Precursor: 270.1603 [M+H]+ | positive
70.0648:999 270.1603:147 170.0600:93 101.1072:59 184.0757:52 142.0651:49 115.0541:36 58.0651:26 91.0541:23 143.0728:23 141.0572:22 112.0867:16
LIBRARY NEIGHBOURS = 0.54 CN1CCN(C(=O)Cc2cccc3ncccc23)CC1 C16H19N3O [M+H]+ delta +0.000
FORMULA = C16H19N3O
DIAGNOSTIC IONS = 91.0541 = benzyl/tropylium; 70.0648 = pyrrolinium (proline/pyrrolidine immonium)
SMILES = c12ccccc1CCC2Cc1nc(C2CCCN2)no1
INSTRUMENT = Orbitrap ID-X, MSn scans merged into one pseudo-MS2
COLLISION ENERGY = stepped or merged NCE 15/20/30/40/60
